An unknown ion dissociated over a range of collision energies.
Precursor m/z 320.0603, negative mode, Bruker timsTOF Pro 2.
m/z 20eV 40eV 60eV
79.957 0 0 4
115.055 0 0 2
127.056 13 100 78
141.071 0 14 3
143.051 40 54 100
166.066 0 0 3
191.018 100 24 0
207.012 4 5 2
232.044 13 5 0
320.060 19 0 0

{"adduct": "[M-H]-", "formula": "C15H15NO5S", "smiles": "O=C(O)C1COCCN1S(=O)(=O)c1cccc2ccccc12"}
